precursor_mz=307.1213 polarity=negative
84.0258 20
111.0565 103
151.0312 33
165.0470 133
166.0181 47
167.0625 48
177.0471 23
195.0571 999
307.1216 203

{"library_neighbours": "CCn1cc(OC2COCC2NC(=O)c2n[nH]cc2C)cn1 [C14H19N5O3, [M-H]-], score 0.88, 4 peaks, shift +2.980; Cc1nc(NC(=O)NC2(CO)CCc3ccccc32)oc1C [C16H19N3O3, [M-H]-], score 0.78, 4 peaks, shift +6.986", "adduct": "[M-H]-", "formula": "C14H17FN4O3", "precursor_ion": "C14H16FN4O3-", "fragments": "195.0571 C9H8FN2O2-, 165.0470 C8H6FN2O-, 111.0565 C5H7N2O-", "rdbe": "8", "smiles": "CCn1cc(OC2COCC2NC(=O)c2cc(F)c[nH]2)cn1", "instrument": "Bruker timsTOF Pro 2", "collision_energy": "20 eV", "ccs": "166.6"}
